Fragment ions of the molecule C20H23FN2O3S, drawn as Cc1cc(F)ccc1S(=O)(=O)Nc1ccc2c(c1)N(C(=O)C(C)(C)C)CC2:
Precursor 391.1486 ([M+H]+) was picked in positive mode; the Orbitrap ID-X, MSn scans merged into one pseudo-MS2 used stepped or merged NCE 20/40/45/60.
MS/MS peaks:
{"msms": [[57.070,0.719,"C4H9+"],[79.054,0.145],[106.065,0.369,"C7H8N+"],[133.076,0.277,"C8H9N2+"],[134.084,0.160,"C8H10N2+"],[217.133,0.095,"C13H17N2O+"],[307.091,0.088,"C15H16FN2O2S+"],[391.148,1.000,"C20H24FN2O3S+"]]}
